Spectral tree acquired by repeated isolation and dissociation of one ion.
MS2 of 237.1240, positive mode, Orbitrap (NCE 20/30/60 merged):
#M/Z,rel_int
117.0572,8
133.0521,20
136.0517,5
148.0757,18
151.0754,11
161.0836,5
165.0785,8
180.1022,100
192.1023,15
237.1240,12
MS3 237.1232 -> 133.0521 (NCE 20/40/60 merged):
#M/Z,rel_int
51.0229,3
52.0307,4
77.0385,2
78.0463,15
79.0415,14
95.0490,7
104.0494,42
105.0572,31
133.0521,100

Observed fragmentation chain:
C12H17N2O3+ -(C4H10NO2)-> C8H7NO+
Adduct: [M+H-H2O]+
Formula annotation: C12H18N2O4
Which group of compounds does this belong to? Methoxybenzenes
2D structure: c1cc(OC)c(C(O)CNC(=O)CN)cc1OC
Proper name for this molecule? midodrine
